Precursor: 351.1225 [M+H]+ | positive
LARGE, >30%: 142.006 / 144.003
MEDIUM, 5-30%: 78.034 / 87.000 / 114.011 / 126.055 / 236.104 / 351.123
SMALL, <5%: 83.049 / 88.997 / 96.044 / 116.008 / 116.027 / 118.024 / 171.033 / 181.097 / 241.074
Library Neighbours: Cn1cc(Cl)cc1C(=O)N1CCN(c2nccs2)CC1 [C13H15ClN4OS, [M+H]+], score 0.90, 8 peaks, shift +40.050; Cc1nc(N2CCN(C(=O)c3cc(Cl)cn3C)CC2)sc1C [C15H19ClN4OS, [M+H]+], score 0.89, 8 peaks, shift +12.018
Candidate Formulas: C16H19ClN4O3 (+1.9 ppm), C12H24ClFO8 (+2.4 ppm), C13H22F4O4S (-6.5 ppm), C9H24ClFN6OS2 (+7.6 ppm); 100 CHNOPSFCl formulas within 10 ppm
Formula: C16H19ClN4O3
Fragments: 236.104 C11H14N3O3+, 142.006 C6H5ClNO+, 126.055 C6H8NO2+, 114.011 C5H5ClN+, 78.034 C5H4N+
Smiles: Cn1cc(Cl)cc1C(=O)NCC1CCOC1c1nc(C2CC2)no1
Instrument: Bruker timsTOF Pro 2
Collision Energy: stepped 20/40/60 eV
Ccs: 182.0
